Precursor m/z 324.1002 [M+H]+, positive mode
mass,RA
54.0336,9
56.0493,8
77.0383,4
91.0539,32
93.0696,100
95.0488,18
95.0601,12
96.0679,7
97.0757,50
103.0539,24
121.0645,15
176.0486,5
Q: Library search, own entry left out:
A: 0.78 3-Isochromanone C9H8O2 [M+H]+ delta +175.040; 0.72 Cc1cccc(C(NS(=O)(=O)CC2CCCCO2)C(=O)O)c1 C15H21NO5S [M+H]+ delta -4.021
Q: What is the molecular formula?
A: C14H17N3O4S
Q: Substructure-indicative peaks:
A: 91.0539 = benzyl/tropylium, 77.0383 = phenyl
Q: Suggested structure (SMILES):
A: Cc1cnn(C)c1S(=O)(=O)NCc1ccccc1CC(=O)O
Q: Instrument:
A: Orbitrap ID-X
Q: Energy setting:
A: NCE 60
